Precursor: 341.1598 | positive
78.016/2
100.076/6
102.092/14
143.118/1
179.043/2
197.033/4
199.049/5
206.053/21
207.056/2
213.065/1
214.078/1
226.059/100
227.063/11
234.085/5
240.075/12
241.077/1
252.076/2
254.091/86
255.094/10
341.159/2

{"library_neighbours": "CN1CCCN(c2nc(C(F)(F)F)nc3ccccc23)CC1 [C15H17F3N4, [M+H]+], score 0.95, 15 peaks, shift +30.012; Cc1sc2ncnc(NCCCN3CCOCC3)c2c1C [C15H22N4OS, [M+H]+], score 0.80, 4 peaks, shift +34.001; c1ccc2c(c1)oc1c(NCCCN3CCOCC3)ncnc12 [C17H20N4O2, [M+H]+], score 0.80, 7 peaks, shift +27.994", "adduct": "[M+H]+", "candidate_formulas": "C10H22ClFN8O2 (-3.8 ppm), C16H19F3N4O (+4.2 ppm), C13H26ClFN4OS (+7.5 ppm); 50 CHNOPSFCl formulas within 10 ppm", "formula": "C16H19F3N4O", "groups": "alcohol, tertiary amine, benzene ring, pyrimidine, trifluoromethyl", "smiles": "OCCN1CCCN(c2nc(C(F)(F)F)nc3ccccc23)CC1", "instrument": "Bruker timsTOF Pro 2", "collision_energy": "40 eV"}
